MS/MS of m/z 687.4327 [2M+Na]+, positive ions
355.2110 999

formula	C18H28N4O2
precursor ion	C36H56N8NaO4+
instrument	Bruker timsTOF Pro 2
collision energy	20 eV
ccs	246.6
